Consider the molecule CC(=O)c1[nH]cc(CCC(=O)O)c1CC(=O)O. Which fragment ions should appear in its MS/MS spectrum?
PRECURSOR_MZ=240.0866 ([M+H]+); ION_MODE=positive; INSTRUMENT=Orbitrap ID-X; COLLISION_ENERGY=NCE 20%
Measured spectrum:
194.081[999] C10H12NO3+
152.071[279] C8H10NO2+
180.066[132] C9H10NO3+
138.055[100] C7H8NO2+
222.077[69] C11H12NO4+
148.076[25] C9H10NO+
110.060[24] C6H8NO+
